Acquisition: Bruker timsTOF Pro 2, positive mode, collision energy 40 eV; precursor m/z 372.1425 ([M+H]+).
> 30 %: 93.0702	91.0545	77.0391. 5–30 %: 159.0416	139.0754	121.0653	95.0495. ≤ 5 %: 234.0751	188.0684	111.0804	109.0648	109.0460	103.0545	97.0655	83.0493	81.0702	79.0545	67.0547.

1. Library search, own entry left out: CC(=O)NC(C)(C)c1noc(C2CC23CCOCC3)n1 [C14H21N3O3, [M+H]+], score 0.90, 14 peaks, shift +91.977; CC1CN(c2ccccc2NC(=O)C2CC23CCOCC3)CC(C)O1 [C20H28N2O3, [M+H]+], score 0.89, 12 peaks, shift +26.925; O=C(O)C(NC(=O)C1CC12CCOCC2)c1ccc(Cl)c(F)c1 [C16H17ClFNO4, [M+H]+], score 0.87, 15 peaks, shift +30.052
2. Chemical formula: C18H20F3NO4
3. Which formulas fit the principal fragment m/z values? 159.0416 C8H6F3+; 139.0754 C8H11O2+; 93.0702 C7H9+; 91.0545 C7H7+; 77.0391 C6H5+
4. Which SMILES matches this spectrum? O=C(O)CN(Cc1ccc(C(F)(F)F)cc1)C(=O)C1CC12CCOCC2
